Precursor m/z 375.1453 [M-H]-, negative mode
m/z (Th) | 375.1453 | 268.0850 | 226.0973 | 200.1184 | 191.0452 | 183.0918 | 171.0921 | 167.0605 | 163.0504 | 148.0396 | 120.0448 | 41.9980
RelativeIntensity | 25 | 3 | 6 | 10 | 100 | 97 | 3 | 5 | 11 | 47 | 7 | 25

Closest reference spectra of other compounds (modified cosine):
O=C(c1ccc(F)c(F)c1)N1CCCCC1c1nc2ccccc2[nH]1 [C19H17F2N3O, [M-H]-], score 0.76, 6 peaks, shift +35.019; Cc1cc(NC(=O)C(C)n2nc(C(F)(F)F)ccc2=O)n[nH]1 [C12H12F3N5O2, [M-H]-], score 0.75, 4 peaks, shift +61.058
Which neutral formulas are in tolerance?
C9H20F4N10S (-0.9 ppm), C13H30ClFN4OS2 (-2.1 ppm), C21H20N4O3 (-2.6 ppm), C14H25FN6OS2 (+2.8 ppm); 51 CHNOPSFCl formulas within 5 ppm
Formula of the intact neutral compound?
C21H20N4O3
Main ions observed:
226.0973 C13H12N3O-; 200.1184 C12H14N3-; 191.0452 C9H7N2O3-; 183.0918 C12H11N2-; 163.0504 C8H7N2O2-; 148.0396 C8H6NO2-; 120.0448 C7H6NO-; 41.9980 CNO-
Unsaturation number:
14
Moieties:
amide; lactam; benzene ring; piperidine; imidazole
Name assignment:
[2-(1H-benzimidazol-2-yl)piperidin-1-yl](3-hydroxy-2H-1,4-benzoxazin-6-yl)methanone
Canonical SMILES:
O=C1COc2ccc(C(=O)N3CCCCC3c3nc4ccccc4[nH]3)cc2N1
Instrument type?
Orbitrap ID-X
Energy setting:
NCE 45
